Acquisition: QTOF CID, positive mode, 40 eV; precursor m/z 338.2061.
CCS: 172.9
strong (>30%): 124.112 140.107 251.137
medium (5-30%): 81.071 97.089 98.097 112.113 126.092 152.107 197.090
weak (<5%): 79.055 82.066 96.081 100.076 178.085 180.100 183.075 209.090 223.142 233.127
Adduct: [M+H]+
Neutral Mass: 337.1977
Precursor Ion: C15H27F3N3O2+
Fragments: 251.137 C11H18F3N2O+, 197.090 C7H12F3N2O+, 152.107 C9H14NO+, 140.107 C8H14NO+, 126.092 C7H12NO+, 124.112 C8H14N+, 98.097 C6H12N+, 97.089 C6H11N+
Neutral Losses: C4H9NO (morpholine) to 251.137
Formula: C15H26F3N3O2
Rdbe: 3
Groups: amide; tertiary amine; piperidine; morpholine; trifluoromethyl
Smiles: CC(C(=O)NCC(F)(F)F)N1CCCCC1CN1CCOCC1
